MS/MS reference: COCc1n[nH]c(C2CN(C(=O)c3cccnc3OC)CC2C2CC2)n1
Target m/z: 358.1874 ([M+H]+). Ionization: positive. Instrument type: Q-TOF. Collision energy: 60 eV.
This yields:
30-100%: m/z 78.034 [C5H4N+] / 136.040 [C7H6NO2+]
5-30%: m/z 80.050 [C5H6N+] / 106.029 [C6H4NO+] / 108.045 [C6H6NO+]
